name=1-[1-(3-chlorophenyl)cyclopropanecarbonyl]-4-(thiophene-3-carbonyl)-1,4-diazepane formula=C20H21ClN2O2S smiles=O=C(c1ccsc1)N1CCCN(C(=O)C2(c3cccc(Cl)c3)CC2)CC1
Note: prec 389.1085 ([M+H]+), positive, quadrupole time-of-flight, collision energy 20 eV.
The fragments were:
n,M/Z,rel. int.
1,110.990,11
2,115.055,2
3,151.031,39
4,165.048,3
5,179.026,40
6,193.080,6
7,209.075,2
8,211.090,7
9,389.109,100
